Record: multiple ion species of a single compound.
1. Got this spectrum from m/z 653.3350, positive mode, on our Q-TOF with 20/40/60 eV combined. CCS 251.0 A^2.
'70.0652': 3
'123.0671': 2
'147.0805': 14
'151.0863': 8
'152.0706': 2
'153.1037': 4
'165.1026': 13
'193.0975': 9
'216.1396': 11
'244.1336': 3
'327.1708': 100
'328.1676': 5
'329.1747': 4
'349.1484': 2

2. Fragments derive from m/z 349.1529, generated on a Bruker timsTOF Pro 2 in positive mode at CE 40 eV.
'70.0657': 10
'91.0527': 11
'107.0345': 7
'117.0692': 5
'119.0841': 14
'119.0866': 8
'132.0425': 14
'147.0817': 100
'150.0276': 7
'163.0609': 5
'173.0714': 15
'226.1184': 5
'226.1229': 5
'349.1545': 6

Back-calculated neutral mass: 326.1639 from 653.3350 as [2M+H]+, 326.1637 from 349.1529 as [M+Na]+.
{"formula": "C19H22N2O3", "fragments": "from the [2M+H]+ precursor, 327.1708 C19H23N2O3+, 216.1396 C14H18NO+, 193.0975 C10H13N2O2+, 165.1026 C9H13N2O+, 147.0805 C10H11O+", "smiles": "Cc1cc(C2CCCN2C(=O)COc2ccc3c(c2)CCC3)no1"}
